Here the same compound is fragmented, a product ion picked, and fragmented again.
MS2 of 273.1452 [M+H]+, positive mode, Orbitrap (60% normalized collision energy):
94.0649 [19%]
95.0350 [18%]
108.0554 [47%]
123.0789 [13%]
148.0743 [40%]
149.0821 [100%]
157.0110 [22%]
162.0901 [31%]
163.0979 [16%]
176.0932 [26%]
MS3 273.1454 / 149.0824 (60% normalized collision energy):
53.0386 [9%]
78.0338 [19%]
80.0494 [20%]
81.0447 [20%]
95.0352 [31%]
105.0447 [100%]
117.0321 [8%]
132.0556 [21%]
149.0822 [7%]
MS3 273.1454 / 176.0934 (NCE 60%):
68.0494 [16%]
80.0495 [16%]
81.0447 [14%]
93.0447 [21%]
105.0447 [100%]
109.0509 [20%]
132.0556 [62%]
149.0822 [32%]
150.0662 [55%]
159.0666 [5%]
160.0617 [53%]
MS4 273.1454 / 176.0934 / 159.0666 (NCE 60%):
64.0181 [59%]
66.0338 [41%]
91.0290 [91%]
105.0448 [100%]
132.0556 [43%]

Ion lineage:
C13H17N6O+, minus C6H8N2O gives C7H9N4+
C13H17N6O+, minus C5H7NO gives C8H10N5+, minus H3N gives C8H7N4+
- From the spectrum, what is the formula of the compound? C13H16N6O
- Structure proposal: c1(CN(C)c2c(C)c(C)nc3ncnn23)cc(C)on1
